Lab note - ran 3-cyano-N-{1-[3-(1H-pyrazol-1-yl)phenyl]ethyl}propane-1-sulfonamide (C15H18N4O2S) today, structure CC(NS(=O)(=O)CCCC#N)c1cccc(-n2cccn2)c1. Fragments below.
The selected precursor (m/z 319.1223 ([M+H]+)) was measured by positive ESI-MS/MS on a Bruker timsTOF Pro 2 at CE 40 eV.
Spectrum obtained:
> m/z:103.0546; height:5; label:C8H7+
> m/z:117.0705; height:4
> m/z:127.0547; height:3
> m/z:130.0655; height:7
> m/z:144.0814; height:16
> m/z:154.0656; height:3; label:C11H8N+
> m/z:156.0687; height:12; label:C10H8N2+
> m/z:171.0925; height:100; label:C11H11N2+
CCS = 166.9
